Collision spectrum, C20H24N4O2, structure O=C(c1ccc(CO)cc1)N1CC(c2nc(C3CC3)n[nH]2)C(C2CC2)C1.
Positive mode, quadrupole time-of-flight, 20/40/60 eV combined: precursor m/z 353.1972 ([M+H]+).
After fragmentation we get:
77.0393 31 "C6H5+"; 79.0549 26 "C6H7+"; 89.0392 281 "C7H5+"; 107.0498 120 "C7H7O+"; 135.0453 977 "C8H7O2+"; 217.1455 25 "C12H17N4+"; 353.1974 1000 "C20H25N4O2+"
Collision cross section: 189.7
